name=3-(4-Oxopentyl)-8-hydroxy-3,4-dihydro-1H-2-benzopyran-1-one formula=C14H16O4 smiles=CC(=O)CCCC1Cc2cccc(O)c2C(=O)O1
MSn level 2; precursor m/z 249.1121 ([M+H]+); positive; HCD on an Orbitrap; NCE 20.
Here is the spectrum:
43.0179;84[C2H3O+] 171.0805;488[C12H11O+] 173.0599;191[C11H9O2+] 185.0962;150[C13H13O+] 189.0911;144[C12H13O2+] 195.0804;148[C14H11O+] 213.0911;1000[C14H13O2+] 231.1016;206[C14H15O3+]
